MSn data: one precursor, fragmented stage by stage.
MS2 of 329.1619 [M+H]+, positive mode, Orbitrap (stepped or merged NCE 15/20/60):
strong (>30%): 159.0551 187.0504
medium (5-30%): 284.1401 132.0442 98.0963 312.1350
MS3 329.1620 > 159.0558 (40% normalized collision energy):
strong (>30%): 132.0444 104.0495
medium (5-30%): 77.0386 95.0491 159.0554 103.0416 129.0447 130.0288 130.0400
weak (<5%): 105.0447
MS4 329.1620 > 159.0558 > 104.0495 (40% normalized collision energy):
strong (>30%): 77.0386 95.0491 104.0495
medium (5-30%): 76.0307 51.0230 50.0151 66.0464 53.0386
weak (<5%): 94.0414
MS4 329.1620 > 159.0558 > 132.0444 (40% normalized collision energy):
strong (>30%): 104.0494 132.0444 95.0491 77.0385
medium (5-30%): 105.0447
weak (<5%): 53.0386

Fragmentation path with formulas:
C17H21N4O3+ -(C8H14N2O2)-> C9H7N2O+ -(C2HNO)-> C7H6N+
C17H21N4O3+ -(C8H14N2O2)-> C9H7N2O+ -(CHN)-> C8H6NO+
Molecular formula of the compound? C17H20N4O3
Structure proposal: c12ccccc1cnn(CC(=O)NC1(C(N)=O)CCCCC1)c2=O
What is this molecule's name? 1-[2-(1-oxo-1,2-dihydrophthalazin-2-yl)acetamido]cyclohexane-1-carboxamide
